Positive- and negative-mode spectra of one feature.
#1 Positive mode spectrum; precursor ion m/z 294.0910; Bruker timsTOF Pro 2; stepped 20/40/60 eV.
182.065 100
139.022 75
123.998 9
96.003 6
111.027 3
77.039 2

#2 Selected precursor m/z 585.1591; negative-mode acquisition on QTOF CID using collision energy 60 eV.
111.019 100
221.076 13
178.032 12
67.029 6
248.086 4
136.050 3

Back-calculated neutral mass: 293.0837 from 294.0910 as [M+H]+; 293.0832 from 585.1591 as [2M-H]-.
What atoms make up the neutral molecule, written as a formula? C13H15N3O3S. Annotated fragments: from the [M+H]+ precursor, 182.065 C9H12NOS+, 139.022 C7H7OS+, 96.003 C5H4S+. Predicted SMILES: O=C(O)c1cn(CCNC(=O)c2ccc(CC)s2)cn1.
